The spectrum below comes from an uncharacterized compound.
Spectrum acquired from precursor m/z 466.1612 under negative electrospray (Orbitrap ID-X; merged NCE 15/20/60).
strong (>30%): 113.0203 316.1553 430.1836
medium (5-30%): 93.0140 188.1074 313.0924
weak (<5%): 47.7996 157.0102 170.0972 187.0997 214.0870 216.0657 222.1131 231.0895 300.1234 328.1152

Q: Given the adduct [M+Cl]-, what is the neutral mass? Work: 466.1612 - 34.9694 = 431.1918 Da.
The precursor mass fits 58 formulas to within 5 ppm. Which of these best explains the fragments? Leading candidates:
C18H31FN5O2PS -0.5 ppm, 97%
C17H27F2N7O2S +0.7 ppm, 99%
C24H27F2NO4 +2.3 ppm, 99%
C24H30FNO3S -2.9 ppm, 99%
Parsimony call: C24H27F2NO4 (+2.3 ppm, RDBE 11) beats C17H27F2N7O2S, which covers the fragments equally but needs more heteroatom kinds.
Fragments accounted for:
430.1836 C24H26F2NO4-, loss of hydrogen chloride (ClH)
316.1553 C18H22NO4-, loss of C6H5ClF2
313.0924 C18H13F2NO2-, loss of C6H14ClO2
188.1074 C12H14NO-, loss of C12H13ClF2O3
113.0203 C6H3F2-, loss of C18H24ClNO4
Each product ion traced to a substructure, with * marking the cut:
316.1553 *C1C(C(=O)OCC2CCCO2)=C(C)NC2=C1C(=O)CC(C)(C)C2
188.1074 *C1=C(C)NC2=C(C(=O)CC(C)(C)C2)C1*
113.0203 *c1ccc(F)c(F)c1
Candidate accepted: CC1=C(C(=O)OCC2CCCO2)C(c2ccc(F)c(F)c2)C2=C(CC(C)(C)CC2=O)N1, C24H27F2NO4.
Similar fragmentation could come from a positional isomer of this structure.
